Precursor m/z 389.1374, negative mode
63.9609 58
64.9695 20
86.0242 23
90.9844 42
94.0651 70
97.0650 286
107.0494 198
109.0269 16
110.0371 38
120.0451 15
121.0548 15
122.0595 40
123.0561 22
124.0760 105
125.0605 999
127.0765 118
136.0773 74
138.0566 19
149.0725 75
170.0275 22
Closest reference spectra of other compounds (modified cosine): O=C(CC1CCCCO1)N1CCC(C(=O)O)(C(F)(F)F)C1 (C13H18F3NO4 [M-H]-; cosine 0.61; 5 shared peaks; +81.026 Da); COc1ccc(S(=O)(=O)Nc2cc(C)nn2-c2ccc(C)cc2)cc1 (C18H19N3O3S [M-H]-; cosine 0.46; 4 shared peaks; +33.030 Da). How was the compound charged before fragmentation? [M+HCOO]-. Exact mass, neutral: 344.1406. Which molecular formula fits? C15H24N2O5S. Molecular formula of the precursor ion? C16H25N2O7S-. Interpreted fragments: 149.0725 C8H9N2O-; 136.0773 C8H10NO-; 127.0765 C7H11O2-; 125.0605 C7H9O2-; 124.0760 C7H10NO-; 107.0494 C7H7O-; 97.0650 C6H9O-; 94.0651 C6H8N-. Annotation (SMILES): C1CC(C(=O)NC)C2(CN(C(=O)C3(O)CC(C)(C)C3)C2)S1(=O)=O. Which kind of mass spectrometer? Bruker timsTOF Pro 2. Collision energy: 60 eV. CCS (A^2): 186.8.
